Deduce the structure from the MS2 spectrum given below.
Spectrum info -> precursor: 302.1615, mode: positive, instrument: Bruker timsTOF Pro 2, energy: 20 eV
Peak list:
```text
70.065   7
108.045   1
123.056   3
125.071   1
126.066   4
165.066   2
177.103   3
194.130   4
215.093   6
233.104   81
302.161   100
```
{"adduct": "[M+H]+", "neutral_mass": "301.1539", "precursor_ion": "C15H20N5O2+", "fragments": "233.104 C11H13N4O2+, 215.093 C11H11N4O+, 70.065 C4H8N+", "diagnostic_ions": "70.065 = pyrrolinium (proline/pyrrolidine immonium)", "formula": "C15H19N5O2", "rdbe": "9", "groups": "amide, secondary amine, pyridine, pyrrolidine, pyrazole", "smiles": "O=C(Cn1cccn1)NCc1ccncc1OC1CCNC1"}
